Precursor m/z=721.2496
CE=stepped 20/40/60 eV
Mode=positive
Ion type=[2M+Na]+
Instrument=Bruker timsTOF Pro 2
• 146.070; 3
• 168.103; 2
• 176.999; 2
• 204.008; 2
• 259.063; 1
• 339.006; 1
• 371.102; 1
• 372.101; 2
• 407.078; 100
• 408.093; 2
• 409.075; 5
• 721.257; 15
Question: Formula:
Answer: C16H20ClN5O2
Question: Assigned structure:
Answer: C(NC(=O)c1cn(C2CCNCC2)nn1)c1ccc(OC)c(Cl)c1
